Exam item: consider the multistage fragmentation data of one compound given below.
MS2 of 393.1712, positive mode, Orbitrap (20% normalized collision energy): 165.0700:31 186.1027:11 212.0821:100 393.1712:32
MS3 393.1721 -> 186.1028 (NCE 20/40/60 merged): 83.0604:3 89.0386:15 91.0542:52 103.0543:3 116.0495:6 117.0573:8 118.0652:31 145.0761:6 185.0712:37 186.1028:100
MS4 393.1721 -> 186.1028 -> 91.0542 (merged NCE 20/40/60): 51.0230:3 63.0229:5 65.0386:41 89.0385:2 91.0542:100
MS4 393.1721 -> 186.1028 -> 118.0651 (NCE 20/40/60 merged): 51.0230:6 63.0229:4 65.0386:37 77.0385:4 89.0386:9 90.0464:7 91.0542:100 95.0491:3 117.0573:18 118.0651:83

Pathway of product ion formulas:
C25H21N4O+ -(C14H9NO)-> C11H12N3+ -(C4H5N3)-> C7H7+
Adduct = [M+H]+
Formula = C25H20N4O
Class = Benzenoids / Fluorenes
Smiles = c12ccccc1C(NC(=O)Nc1cnc(C)nc1-c1ccccc1)c1ccccc1-2
Name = TrkA-IN-1
